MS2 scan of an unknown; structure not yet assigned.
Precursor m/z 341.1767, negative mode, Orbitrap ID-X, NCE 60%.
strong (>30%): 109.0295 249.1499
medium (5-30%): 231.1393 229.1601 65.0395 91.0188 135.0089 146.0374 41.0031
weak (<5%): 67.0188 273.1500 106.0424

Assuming [M-H]-, what neutral mass results? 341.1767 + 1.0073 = 342.1840 Da.
Candidate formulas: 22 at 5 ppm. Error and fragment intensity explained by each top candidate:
C14H26N6O2S +0.5 ppm, 67%
C18H27FO5 -0.8 ppm, 98%
C21H26O4 +2.5 ppm, 100%
C11H24F2N6O4 +3.7 ppm, 44%
Of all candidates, C21H26O4 explains the product ions best (+2.5 ppm, RDBE 9).
Annotated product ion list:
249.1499 C15H21O3-, loss of C6H4O
231.1393 C15H19O2-, loss of C6H6O2
146.0374 C9H6O2-, loss of C12H19O2
135.0089 C7H3O3-, loss of C14H22O
109.0295 C6H5O2-, loss of C15H20O2
91.0188 C6H3O-, loss of C15H22O3
65.0395 C5H5-, loss of C16H20O4
Substructure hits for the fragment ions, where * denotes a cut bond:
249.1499 *CCCCCCCCC(=O)c1c(O)cccc1O
231.1393 *C(=O)CCCCCCCCc1ccc(O)cc1
135.0089 *C(=O)c1c(O)cccc1O
109.0295 *c1c(O)cccc1O
From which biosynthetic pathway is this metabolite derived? Polyketides; Aromatic polyketides
Taxa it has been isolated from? Myristica malabarica, Myristica fragrans, Myristica dactyloides, among others
Best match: Malabaricone B (C21H26O4), SMILES O=C(CCCCCCCCc1ccc(O)cc1)c1c(O)cccc1O
